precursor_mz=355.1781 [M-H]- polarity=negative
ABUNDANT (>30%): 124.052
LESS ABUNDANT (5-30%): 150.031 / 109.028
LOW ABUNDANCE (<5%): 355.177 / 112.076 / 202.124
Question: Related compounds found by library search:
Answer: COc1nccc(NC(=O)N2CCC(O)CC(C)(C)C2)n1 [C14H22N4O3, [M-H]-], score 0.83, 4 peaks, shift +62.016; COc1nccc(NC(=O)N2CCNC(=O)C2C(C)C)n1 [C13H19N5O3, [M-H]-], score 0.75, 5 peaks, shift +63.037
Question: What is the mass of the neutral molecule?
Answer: 356.1848
Question: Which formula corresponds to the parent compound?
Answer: C19H24N4O3
Question: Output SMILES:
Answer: COc1nccc(NC(=O)N2CCCC(CO)(Cc3ccccc3)C2)n1
Question: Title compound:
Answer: 3-benzyl-3-(hydroxymethyl)-N-(2-methoxypyrimidin-4-yl)piperidine-1-carboxamide
Question: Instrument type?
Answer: Bruker timsTOF Pro 2
Question: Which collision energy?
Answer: 40 eV
Question: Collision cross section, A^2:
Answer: 188.7
